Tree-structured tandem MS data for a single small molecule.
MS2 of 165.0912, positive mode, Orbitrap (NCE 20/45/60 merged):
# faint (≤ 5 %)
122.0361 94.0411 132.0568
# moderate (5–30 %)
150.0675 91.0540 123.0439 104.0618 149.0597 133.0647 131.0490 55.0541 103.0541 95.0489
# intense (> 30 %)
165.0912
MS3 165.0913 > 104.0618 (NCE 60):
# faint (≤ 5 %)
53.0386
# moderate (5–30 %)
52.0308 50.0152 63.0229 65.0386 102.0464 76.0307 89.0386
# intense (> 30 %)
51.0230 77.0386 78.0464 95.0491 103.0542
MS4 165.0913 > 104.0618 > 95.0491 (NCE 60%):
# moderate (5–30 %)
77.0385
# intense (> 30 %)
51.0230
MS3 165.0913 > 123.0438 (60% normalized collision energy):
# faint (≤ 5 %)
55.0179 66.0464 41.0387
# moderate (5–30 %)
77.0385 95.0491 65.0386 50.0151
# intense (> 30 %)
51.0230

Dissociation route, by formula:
C10H13O2+ -(C2H5O2)-> C8H8+
C10H13O2+ -(C3H6)-> C7H7O2+
Question: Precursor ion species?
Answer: [M+H]+
Question: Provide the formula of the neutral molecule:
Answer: C10H12O2
Question: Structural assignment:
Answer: CC(C)c1cccc(O)c(=O)c1
Question: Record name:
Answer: hinokitiol
